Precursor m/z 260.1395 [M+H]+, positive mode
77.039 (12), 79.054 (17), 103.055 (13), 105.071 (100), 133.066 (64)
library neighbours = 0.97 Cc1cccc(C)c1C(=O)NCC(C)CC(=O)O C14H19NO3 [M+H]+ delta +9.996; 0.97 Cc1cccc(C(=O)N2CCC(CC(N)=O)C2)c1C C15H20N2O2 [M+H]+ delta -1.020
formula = C14H17N3O2
smiles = Cc1cc(C)cc(C(=O)NCC(C)c2ncon2)c1
instrument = Bruker timsTOF Pro 2
collision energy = 40 eV
ccs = 161.8
